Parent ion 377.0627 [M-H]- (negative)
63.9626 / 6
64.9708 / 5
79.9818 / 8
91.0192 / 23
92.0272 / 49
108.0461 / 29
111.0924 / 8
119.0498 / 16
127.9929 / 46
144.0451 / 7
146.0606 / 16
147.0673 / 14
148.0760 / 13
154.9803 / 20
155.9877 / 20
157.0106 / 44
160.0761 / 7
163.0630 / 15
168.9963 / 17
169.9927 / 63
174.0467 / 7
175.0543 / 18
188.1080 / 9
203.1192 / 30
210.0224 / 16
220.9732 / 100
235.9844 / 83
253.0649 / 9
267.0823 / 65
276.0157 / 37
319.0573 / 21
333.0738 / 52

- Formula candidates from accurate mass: C14H22ClF3O2S2 (-0.5 ppm), C14H16F2N2O6S (+0.7 ppm), C17H13ClF2N4O2 (+1.2 ppm), C19H19ClO4S (+1.9 ppm), C12H10N8O7 (+7.2 ppm); 175 CHNOPSFCl formulas within 10 ppm
- From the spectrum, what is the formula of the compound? C14H16F2N2O6S
- Which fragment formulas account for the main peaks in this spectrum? 333.0738 C13H15F2N2O4S-, 267.0823 C12H15N2O3S-, 235.9844 C7H4F2NO4S-, 220.9732 C7H3F2O4S-, 92.0272 C6H4O-
- Name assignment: 2-[4-(2,2-difluoro-1,3-dioxaindane-5-sulfonamido)piperidin-1-yl]acetic acid
- 2D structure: C1CC(NS(=O)(=O)c2ccc3c(c2)OC(F)(F)O3)CCN1CC(=O)O
- Instrument: Bruker timsTOF Pro 2
- Energy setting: 40 eV
- CCS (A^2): 180.3
